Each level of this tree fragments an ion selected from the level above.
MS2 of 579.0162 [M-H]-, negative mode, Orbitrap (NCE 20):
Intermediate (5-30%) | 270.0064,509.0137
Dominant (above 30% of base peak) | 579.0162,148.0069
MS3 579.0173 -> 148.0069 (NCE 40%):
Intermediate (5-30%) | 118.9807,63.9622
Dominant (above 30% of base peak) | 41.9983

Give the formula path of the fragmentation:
C23H17Cl2F4N2O5S- -(C19H11Cl2F4NO2)-> C4H6NO3S-
Question: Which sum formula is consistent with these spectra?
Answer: C23H18Cl2F4N2O5S
Question: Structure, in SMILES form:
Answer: CS(=O)(=O)CC(=O)N1CC2(C1)OCc1cc(C3=NOC(c4cc(Cl)c(F)c(Cl)c4)(C(F)(F)F)C3)ccc12
Question: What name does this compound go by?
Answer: Sarolaner
